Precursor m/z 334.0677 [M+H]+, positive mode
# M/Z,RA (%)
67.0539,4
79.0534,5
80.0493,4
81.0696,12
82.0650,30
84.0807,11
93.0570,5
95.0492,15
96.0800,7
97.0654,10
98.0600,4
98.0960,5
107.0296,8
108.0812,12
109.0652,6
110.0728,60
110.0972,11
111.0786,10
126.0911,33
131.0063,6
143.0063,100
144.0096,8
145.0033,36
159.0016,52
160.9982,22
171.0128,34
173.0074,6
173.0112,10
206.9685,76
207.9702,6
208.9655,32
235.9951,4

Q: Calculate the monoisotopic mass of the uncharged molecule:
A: 333.0602
Q: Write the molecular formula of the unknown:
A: C14H17ClFNO3S
Q: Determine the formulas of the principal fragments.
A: 206.9685 C7H5ClFO2S+, 171.0128 C7H7O3S+, 143.0063 C7H5ClF+, 126.0911 C7H12NO+, 110.0728 C7H10O+, 108.0812 C7H10N+, 95.0492 C6H7O+, 82.0650 C5H8N+
Q: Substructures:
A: sulfonamide; benzene ring; pyrrolidine; aryl fluoride; aryl chloride
Q: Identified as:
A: 7-(2-chloro-4-fluoro-5-methylbenzenesulfonyl)-2-oxa-7-azaspiro[4.4]nonane
Q: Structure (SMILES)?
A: Cc1cc(S(=O)(=O)N2CCC3(CCOC3)C2)c(Cl)cc1F
Q: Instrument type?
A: Bruker timsTOF Pro 2
Q: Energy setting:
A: 40 eV
Q: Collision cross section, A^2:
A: 168.2
